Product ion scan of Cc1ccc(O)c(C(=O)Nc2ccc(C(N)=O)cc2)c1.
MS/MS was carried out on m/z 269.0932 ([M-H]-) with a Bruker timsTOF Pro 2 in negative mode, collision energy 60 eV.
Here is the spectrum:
92.051(999) <C6H6N->; 117.046(639) <C7H5N2->; 135.057(102) <C7H7N2O->
CCS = 164.0
